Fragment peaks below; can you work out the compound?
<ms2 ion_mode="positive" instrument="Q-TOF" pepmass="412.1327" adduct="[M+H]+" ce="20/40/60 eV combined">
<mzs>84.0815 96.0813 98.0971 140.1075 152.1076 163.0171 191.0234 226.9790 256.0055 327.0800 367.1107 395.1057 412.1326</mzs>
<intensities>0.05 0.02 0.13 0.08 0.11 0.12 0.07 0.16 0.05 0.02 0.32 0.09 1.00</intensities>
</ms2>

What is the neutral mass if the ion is [M+H]+? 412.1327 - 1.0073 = 411.1254 Da.
Elemental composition C16H21F4N3O3S (+3.5 ppm, RDBE 6), picked from 176 formulas within 10 ppm.
Fragment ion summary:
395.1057 C16H19F4N2O3S+, loss of ammonia (H3N)
367.1107 C15H19F4N2O2S+, loss of formamide (or NH3 + CO) (CH3NO)
226.9790 C7H3F4O2S+, loss of C9H19N3O
140.1075 C8H14NO+, loss of C8H8F4N2O2S
98.0971 C6H12N+, loss of C10H10F4N2O3S
Fragmentation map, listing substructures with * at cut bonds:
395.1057 *C(=O)C1CCCN(CCCNS(=O)(=O)c2ccc(F)c(C(F)(F)F)c2)C1
367.1107 *C1CCCN(CCCNS(=O)(=O)c2ccc(F)c(C(F)(F)F)c2)C1
226.9790 *S(=O)(=O)c1ccc(F)c(C(F)(F)F)c1
140.1075 *CCN1CCCC(C(*)=O)C1
Everything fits 1-{3-[4-fluoro-3-(trifluoromethyl)benzenesulfonamido]propyl}piperidine-3-carboxamide, C16H21F4N3O3S, SMILES NC(=O)C1CCCN(CCCNS(=O)(=O)c2ccc(F)c(C(F)(F)F)c2)C1.
